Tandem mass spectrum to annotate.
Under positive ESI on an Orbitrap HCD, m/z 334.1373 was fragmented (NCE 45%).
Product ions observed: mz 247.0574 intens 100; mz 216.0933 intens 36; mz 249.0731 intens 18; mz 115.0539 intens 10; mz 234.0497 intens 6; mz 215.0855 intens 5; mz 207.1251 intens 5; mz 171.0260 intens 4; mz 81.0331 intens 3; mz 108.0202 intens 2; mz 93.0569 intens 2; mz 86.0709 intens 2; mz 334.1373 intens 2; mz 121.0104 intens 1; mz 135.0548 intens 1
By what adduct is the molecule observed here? [M+H]+
Molecular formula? C20H19N3S
Does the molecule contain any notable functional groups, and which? guanidine, benzene ring
What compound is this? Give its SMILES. c1ccc(Sc2cccc3ccccc23)c(CNC2=NCCN2)c1
